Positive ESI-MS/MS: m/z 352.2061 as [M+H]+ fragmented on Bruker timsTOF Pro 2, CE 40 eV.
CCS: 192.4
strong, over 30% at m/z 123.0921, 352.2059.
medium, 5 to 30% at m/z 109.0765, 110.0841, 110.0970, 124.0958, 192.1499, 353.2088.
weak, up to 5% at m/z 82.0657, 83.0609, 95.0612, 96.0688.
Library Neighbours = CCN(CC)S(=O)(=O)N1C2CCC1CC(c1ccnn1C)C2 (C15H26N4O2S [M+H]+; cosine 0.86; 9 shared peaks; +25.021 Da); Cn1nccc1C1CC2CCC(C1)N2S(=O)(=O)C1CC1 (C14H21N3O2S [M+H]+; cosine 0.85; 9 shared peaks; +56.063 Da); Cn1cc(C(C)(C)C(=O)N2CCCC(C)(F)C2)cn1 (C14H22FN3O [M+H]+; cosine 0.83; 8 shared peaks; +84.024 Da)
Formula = C18H29N3O2S
Fragments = 192.1499 C11H18N3+, 123.0921 C7H11N2+, 110.0970 C7H12N+, 110.0841 C6H10N2+, 109.0765 C6H9N2+
Groups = sulfonamide; piperidine; pyrrolidine; pyrazole
Name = 8-(2-cyclopentylethanesulfonyl)-3-(1-methyl-1H-pyrazol-5-yl)-8-azabicyclo[3.2.1]octane
Smiles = Cn1nccc1C1CC2CCC(C1)N2S(=O)(=O)CCC1CCCC1
